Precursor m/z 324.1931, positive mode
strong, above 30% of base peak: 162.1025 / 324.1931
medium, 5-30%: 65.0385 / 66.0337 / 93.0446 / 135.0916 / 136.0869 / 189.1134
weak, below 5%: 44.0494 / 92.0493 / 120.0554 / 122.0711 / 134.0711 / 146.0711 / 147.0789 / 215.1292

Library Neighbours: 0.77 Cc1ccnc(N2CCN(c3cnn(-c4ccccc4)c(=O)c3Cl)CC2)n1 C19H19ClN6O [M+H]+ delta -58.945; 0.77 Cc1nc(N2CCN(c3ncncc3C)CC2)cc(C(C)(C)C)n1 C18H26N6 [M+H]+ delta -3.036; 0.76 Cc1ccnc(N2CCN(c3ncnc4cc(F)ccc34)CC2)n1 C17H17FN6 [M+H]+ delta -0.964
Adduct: [M+H]+
Neutral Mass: 323.1858
Formula: C17H21N7
Precursor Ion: C17H22N7+
Fragments: 189.1134 C10H13N4+; 162.1025 C9H12N3+; 136.0869 C7H10N3+
Smiles: c1ncc(C)c(N2CCN(c3cc(C)nc4cc(C)nn34)CC2)n1
Instrument: Orbitrap ID-X, MSn scans merged into one pseudo-MS2
Collision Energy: merged NCE 20/40/45/60
